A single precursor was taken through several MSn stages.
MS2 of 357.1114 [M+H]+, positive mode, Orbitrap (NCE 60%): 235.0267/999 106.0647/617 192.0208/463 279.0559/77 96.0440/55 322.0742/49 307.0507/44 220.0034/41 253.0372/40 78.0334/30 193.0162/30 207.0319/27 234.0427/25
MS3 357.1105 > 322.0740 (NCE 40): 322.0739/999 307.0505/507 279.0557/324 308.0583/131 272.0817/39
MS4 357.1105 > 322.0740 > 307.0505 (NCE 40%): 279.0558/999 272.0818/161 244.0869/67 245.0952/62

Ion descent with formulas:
C18H18ClN4O2+ -(H5NO)-> C18H13ClN3O+ -(CH3)-> C17H10ClN3O+
{"formula": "C18H17ClN4O2", "smiles": "COc1cc2c(NC(C)c3ccccn3)c(C(N)=O)cnc2cc1Cl"}
